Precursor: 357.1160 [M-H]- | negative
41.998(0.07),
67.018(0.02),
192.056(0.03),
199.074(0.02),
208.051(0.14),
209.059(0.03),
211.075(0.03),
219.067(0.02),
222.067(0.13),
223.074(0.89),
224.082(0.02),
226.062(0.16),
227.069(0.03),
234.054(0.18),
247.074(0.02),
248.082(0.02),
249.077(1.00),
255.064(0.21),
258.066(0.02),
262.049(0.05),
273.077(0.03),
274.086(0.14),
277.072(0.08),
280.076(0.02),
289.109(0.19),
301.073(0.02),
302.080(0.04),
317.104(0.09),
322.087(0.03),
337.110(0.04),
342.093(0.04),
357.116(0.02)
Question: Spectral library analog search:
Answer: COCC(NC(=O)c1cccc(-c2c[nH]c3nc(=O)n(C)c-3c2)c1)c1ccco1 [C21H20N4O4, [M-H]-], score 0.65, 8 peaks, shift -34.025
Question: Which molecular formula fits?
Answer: C18H16F2N4O2
Question: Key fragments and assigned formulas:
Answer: 289.109 C17H13N4O-, 249.077 C14H9N4O-, 223.074 C13H9N3O-, 222.067 C13H8N3O-, 208.051 C12H6N3O-
Question: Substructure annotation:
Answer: amide; benzene ring; pyridine; imidazole
Question: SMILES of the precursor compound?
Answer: Cn1c(=O)[nH]c2ncc(-c3cccc(C(=O)NC4(C(F)F)CC4)c3)cc21
Question: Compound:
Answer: N-[1-(difluoromethyl)cyclopropyl]-3-{1-methyl-2-oxo-1H,2H,3H-imidazo[4,5-b]pyridin-6-yl}benzamide
Question: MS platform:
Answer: Orbitrap ID-X
Question: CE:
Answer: 60% (normalized)
